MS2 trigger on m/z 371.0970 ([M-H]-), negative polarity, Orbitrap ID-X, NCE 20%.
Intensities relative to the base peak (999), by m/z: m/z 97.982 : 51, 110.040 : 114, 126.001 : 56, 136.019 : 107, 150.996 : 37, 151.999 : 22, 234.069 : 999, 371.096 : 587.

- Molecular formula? C18H17FN4O2S
- Determine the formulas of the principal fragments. 150.996 C6H3N2OS-
- Write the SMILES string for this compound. O=C(Nc1ccc(F)cc1)N1CCC(c2nnc(-c3ccco3)s2)CC1
